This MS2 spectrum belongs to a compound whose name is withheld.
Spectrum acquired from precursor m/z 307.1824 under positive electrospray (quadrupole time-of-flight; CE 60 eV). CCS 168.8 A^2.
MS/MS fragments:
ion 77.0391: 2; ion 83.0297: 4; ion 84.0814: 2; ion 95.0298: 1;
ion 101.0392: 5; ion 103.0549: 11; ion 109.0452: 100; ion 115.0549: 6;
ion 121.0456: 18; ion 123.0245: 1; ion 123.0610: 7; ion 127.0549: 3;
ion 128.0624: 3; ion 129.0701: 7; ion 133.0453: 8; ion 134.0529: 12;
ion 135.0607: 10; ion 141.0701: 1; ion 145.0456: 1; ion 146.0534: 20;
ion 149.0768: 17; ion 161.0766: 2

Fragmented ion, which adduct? [M+H]+. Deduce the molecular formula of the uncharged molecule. C17H23FN2O2. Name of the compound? 1-{1-[4-(3-fluorophenyl)oxane-4-carbonyl]pyrrolidin-3-yl}methanamine. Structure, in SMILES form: NCC1CCN(C(=O)C2(c3cccc(F)c3)CCOCC2)C1.
